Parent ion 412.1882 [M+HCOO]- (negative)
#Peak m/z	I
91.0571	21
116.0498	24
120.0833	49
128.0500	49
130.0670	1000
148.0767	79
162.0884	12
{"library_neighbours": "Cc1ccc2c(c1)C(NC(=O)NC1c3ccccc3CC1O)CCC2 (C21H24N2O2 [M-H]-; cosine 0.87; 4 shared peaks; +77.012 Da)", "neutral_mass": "367.1896", "candidate_formulas": "C21H25N3O3 (+1.1 ppm), C16H31F2N3S2 (-7.5 ppm), C17H29N5S2 (+9.7 ppm); 49 CHNOPSFCl formulas within 10 ppm", "formula": "C21H25N3O3", "smiles": "CN(C)C(=O)c1cccc(CCNC(=O)NC2c3ccccc3CC2O)c1", "instrument": "Bruker timsTOF Pro 2", "collision_energy": "60 eV", "ccs": "195.4"}
